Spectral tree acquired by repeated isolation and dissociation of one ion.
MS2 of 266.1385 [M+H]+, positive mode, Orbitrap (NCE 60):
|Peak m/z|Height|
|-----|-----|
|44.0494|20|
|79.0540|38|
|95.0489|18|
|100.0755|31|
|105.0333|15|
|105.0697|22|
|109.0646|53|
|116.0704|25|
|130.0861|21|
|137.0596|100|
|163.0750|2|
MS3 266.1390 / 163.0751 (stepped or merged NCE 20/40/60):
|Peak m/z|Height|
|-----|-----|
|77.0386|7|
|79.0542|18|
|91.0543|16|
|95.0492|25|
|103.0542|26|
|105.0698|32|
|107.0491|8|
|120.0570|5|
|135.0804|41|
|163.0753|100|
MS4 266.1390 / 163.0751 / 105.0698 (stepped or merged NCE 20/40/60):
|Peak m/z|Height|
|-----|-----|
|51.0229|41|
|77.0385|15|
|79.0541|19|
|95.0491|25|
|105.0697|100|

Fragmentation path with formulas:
C14H20NO4+, minus C4H9NO2 gives C10H11O2+, minus C2H2O2 gives C8H9+
Formula	C14H19NO4
Smiles	COc1ccc2c(c1)CC(CN1CC(O)C(O)C1)O2
